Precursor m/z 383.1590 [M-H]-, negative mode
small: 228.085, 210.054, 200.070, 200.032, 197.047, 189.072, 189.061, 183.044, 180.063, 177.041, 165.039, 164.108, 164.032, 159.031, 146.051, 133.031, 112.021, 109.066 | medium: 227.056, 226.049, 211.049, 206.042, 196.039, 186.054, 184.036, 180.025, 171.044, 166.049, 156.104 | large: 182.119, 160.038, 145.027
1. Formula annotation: C19H23F3N2O3
2. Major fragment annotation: 206.042 C11H6F2NO-; 184.036 C9H5F3N-; 160.038 C7H5F3N-; 156.104 C8H14NO2-; 145.027 C7H4F3-
3. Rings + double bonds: 8
4. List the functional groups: carboxylic acid, lactam, tertiary amine, benzene ring, piperidine, trifluoromethyl
5. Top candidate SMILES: O=C(O)CCC1CCCN(C2CCN(c3ccc(C(F)(F)F)cc3)C2=O)C1
6. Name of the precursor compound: 3-(1-{2-oxo-1-[4-(trifluoromethyl)phenyl]pyrrolidin-3-yl}piperidin-3-yl)propanoic acid
7. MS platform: Bruker timsTOF Pro 2
8. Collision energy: 60 eV
9. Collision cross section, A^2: 188.2
